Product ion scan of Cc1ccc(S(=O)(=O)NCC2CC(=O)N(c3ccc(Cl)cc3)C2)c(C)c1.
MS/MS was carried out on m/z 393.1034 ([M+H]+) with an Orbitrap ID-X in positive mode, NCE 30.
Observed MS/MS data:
Product m/z|rel_int|assignment
79.0540|3|C6H7+
84.0441|14|C4H6NO+
105.0696|59|C8H9+
121.0646|3|
123.0801|86|
133.0757|79|
140.0260|7|C7H7ClN+
141.0337|41|C10H5O+
169.0316|100|C8H9O2S+
194.0371|2|C10H9ClNO+
207.0443|2|
224.0711|40|
393.1030|21|C19H22ClN2O3S+
